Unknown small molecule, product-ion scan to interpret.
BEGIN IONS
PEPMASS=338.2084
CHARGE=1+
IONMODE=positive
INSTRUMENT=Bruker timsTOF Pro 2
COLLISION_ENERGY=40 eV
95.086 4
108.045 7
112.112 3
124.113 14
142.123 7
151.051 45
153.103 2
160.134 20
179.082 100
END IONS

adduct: [M+H]+
formula: C17H27N3O4
smiles: CCOc1ccc(NC(=O)N2CC(C)(CO)C(C)(CO)C2)nc1C
